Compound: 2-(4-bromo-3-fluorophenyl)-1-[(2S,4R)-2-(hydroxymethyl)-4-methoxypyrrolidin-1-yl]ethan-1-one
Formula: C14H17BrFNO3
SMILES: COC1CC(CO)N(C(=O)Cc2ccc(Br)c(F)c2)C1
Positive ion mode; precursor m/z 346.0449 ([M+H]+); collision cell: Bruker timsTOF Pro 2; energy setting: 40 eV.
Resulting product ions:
+++ > 30 %: [100.0766 [C5H10NO+], 132.1028 [C6H14NO2+], 186.9561 [C7H5BrF+]]
++ 5–30 %: [82.0663 [C5H8N+], 114.0923 [C6H12NO+]]
+ ≤ 5 %: [80.0505, 108.0383 [C7H5F+], 328.0355 [C14H16BrFNO2+]]
Ion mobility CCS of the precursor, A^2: 169.4
